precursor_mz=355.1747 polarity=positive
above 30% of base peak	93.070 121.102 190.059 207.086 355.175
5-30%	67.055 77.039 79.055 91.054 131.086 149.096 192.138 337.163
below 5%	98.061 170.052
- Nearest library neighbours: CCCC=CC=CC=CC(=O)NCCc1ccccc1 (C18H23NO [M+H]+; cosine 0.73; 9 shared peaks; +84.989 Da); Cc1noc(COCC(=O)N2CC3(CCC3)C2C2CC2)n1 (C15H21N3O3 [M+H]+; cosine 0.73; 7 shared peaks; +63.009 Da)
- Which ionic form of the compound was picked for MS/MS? [M+H-NH3]+
- How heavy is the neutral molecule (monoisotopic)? 371.1933
- Formulas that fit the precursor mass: C17H24F3N5O (+1.8 ppm), C15H29F3N3O2P (-2.6 ppm), C16H28F3NO5 (+5.4 ppm), C18H30ClN3O3 (-9.7 ppm), C15H26FN7OS (+9.7 ppm); 49 CHNOPSFCl formulas within 10 ppm
- Provide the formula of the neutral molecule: C17H24F3N5O
- Major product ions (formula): 190.059 C7H7F3N3+; 121.102 C9H13+; 93.070 C7H9+
- Structure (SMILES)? NC1C2CCCC1CC(C(=O)NCCNc1nccc(C(F)(F)F)n1)C2
- Instrument: Bruker timsTOF Pro 2
- CE: 20/40/60 eV combined
- Collision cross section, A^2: 185.7
